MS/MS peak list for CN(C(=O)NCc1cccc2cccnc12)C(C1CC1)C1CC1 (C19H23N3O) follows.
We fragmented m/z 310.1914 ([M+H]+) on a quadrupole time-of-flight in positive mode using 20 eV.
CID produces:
* 67.0546, 93
* 93.0708, 58
* 95.0863, 1000
* 126.1286, 42
* 142.0659, 158
* 159.0921, 39
* 185.0717, 640
* 216.1134, 72
* 253.1705, 46
* 254.1284, 44
* 310.1920, 153
Ion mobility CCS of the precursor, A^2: 175.7
